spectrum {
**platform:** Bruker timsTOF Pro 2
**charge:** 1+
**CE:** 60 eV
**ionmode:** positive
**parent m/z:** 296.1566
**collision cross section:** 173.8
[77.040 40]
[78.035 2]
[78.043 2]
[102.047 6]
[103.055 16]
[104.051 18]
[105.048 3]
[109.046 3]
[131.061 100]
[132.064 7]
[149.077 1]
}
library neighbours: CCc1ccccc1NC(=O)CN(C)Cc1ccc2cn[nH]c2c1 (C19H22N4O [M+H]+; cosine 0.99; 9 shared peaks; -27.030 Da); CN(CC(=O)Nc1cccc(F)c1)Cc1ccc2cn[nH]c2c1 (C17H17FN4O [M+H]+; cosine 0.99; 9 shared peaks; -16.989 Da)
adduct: [M+H]+
neutral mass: 295.1485
candidate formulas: C15H19F2N3O (-1.0 ppm), C10H25N5OS2 (-2.5 ppm), C18H18FN3 (+2.9 ppm), C13H27ClNO2P (+8.6 ppm); 19 CHNOPSFCl formulas within 10 ppm
formula: C18H18FN3
groups: tertiary amine, benzene ring, pyrrolidine, pyrazole, aryl fluoride
smiles: Fc1ccccc1C1CCN(Cc2ccc3cn[nH]c3c2)C1
